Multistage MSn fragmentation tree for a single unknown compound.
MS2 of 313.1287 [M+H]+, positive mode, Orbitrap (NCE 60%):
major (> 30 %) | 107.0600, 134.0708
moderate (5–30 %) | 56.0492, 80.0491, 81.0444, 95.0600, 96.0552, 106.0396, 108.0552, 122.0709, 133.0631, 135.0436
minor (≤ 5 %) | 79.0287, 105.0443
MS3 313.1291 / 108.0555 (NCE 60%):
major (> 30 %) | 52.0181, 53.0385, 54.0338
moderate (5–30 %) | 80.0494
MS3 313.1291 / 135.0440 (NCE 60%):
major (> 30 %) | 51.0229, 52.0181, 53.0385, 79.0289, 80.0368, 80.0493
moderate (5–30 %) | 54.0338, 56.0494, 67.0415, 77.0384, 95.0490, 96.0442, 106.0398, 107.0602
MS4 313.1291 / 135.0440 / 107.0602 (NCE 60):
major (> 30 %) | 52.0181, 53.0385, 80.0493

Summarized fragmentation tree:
C16H17N4O3+, minus C11H11NO3 gives C5H6N3+
C16H17N4O3+, minus C8H10N4O gives C8H7O2+
Question: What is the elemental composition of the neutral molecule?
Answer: C16H16N4O3
Question: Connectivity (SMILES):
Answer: c12cc(CC(=O)N3CC(Nc4ccncn4)C3)ccc1OCO2
Question: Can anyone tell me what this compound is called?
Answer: 2-(2H-1,3-benzodioxol-5-yl)-1-{3-[(pyrimidin-4-yl)amino]azetidin-1-yl}ethan-1-one
